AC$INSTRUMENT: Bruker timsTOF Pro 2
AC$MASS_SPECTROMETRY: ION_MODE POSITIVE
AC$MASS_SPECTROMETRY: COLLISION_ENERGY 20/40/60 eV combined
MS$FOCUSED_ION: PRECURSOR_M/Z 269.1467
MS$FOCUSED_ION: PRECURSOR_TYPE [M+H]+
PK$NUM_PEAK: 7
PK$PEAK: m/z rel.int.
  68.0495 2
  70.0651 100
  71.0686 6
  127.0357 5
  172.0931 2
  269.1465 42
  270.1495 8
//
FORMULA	C14H18F2N2O
SMILES	O=C(NCCCc1cc(F)cc(F)c1)C1CCCN1
NAME	N-[3-(3,5-difluorophenyl)propyl]pyrrolidine-2-carboxamide
